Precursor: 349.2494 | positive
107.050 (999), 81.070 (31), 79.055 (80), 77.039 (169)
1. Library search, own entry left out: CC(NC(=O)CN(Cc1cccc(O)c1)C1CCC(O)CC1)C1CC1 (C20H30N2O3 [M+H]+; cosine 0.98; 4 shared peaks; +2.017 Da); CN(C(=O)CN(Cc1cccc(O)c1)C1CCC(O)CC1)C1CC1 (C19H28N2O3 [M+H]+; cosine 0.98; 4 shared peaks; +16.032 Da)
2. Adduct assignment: [M+H]+
3. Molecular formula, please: C20H32N2O3
4. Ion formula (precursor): C20H33N2O3+
5. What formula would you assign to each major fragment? 107.050 C7H7O+; 81.070 C6H9+; 79.055 C6H7+; 77.039 C6H5+
6. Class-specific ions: 77.039 = phenyl
7. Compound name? 2-[(4-hydroxycyclohexyl)[(3-hydroxyphenyl)methyl]amino]-N-(2-methylbutan-2-yl)acetamide
8. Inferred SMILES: CCC(C)(C)NC(=O)CN(Cc1cccc(O)c1)C1CCC(O)CC1
9. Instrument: Bruker timsTOF Pro 2
10. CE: 60 eV
11. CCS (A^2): 191.6
